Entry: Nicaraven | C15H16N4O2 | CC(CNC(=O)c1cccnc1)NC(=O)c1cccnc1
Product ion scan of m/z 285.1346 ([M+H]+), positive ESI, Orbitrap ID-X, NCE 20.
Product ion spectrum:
moz: [58.065, 106.029, 162.103, 163.087, 267.125, 285.135]
I: [17, 44, 100, 80, 3, 79]
annotation: ["C3H8N+", "C6H4NO+", "C9H12N3+", "C9H11N2O+", "C15H15N4O+", "C15H17N4O2+"]
